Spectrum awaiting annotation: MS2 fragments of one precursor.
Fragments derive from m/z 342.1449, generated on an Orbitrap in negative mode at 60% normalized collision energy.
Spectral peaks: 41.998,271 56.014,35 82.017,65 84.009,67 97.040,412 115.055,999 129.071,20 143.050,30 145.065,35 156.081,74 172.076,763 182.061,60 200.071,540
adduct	[M-H]-
neutral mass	343.1532
diagnostic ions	41.998 = cyanate
formula	C18H21N3O4
groups	ester; amide; methoxy; benzene ring; pyrazole
smiles	COC(=O)C(Cc1c[nH]n(C)c1=O)NC(=O)C1Cc2ccccc2C1
